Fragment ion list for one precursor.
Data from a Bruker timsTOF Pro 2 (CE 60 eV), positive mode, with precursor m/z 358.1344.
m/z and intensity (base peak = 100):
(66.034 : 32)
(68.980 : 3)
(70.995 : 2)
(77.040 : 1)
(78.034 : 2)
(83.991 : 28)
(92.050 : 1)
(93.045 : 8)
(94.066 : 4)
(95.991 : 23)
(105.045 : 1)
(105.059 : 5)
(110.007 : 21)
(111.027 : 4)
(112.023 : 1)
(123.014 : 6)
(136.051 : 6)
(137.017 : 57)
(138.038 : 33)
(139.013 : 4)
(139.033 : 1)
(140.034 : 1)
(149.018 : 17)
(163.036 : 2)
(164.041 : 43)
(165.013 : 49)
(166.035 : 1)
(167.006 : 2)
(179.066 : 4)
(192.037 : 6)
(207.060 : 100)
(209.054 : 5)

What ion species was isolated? [M+H]+
MONOISOTOPIC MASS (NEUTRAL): 357.1259
Assign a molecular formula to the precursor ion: C17H20N5O2S+
Which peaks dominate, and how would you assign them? 207.060 C10H11N2OS+; 165.013 C7H5N2OS+; 137.017 C6H5N2S+
Peak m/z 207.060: C10H11N2OS+
What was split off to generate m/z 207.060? C7H9N3O
Determine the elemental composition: C17H19N5O2S
What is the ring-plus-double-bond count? 11
Does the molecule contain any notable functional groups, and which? amide; pyridine; thiophene; pyrazole
Predicted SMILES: CC(=O)Nc1ncccc1NC(=O)c1cc2c(C(C)C)nn(C)c2s1
Annotated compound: N-(2-acetamidopyridin-3-yl)-1-methyl-3-(propan-2-yl)-1H-thieno[2,3-c]pyrazole-5-carboxamide
